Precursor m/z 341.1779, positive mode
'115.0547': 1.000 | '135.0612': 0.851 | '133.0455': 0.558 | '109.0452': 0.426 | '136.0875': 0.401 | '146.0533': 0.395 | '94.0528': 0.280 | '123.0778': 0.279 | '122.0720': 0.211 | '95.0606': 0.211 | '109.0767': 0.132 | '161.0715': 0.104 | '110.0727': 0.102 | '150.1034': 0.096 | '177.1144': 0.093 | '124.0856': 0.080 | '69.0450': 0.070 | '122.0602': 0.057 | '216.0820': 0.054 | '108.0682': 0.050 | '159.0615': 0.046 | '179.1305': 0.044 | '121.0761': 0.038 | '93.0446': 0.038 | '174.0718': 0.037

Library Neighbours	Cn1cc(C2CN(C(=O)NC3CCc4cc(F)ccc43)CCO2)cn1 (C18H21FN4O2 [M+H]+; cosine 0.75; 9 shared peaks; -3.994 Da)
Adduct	[M+H]+
Neutral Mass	340.1699
Formula	C19H21FN4O
Precursor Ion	C19H22FN4O+
Rdbe	11
Smiles	C1CC1(C(=O)N1CCN(c2ccnc(C)n2)CC1)c1cccc(F)c1
Instrument	Bruker timsTOF Pro 2
Collision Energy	60 eV
Ccs	178.3
